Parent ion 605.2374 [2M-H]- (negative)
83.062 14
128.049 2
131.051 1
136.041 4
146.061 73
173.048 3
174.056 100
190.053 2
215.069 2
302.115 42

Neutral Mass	303.1219
Formula	C15H17N3O4
Smiles	CC(C)c1noc(CCC(=O)Nc2cccc(C(=O)O)c2)n1
Instrument	Bruker timsTOF Pro 2
Collision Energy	60 eV
Ccs	248.5
